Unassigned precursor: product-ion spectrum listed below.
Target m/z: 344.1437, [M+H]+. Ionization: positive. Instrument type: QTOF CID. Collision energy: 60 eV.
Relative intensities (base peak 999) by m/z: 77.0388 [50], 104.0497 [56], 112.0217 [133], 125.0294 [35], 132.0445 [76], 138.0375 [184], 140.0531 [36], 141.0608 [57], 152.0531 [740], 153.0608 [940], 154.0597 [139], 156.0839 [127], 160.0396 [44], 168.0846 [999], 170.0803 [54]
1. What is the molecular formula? C18H21N3O2S
2. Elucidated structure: CC(C)(C)c1csc(CCNC(=O)Cc2noc3ccccc23)n1
